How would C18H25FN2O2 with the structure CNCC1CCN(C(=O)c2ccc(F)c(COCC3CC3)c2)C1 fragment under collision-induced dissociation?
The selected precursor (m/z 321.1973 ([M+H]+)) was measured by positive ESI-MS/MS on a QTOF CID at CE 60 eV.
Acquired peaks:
Large, above 30% of base peak at m/z 137.0404 [C8H6FO+]; 109.0456 [C7H6F+].
Medium, 5-30% at m/z 153.0354 [C8H6FO2+]; 107.0301 [C7H4F+]; 83.0303.
Small, below 5% at m/z 89.0398.
Ion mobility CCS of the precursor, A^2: 183.7
